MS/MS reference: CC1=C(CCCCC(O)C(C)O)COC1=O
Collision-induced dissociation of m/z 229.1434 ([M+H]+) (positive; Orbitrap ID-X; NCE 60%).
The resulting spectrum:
+++, >30%: 43.0178,45.0334,55.0541,67.0540,79.0540,81.0696,91.0541,93.0697,95.0490,95.0853,105.0697. ++, 5-30%: 57.0333.
